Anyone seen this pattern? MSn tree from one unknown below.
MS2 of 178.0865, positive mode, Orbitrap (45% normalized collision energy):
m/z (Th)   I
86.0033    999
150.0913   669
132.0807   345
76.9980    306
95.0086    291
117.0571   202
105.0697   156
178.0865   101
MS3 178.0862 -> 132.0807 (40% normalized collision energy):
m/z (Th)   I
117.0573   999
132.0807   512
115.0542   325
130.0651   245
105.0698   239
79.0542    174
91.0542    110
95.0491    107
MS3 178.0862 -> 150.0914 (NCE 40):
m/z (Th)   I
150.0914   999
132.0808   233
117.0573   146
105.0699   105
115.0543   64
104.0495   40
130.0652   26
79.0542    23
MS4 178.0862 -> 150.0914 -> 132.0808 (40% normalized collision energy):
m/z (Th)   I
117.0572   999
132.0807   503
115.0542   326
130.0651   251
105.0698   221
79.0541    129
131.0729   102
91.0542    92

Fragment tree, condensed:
C10H12NO2+ -(CH2O2)-> C9H10N+
C10H12NO2+ -(CO)-> C9H12NO+ -(H2O)-> C9H10N+
What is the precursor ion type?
[M+H]+
Which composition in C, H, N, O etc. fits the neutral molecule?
C10H11NO2
Write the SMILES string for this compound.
O=C(O)c1ccc2c(n1)CCCC2
Which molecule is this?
5,6,7,8-tetrahydroquinoline-2-carboxylic acid
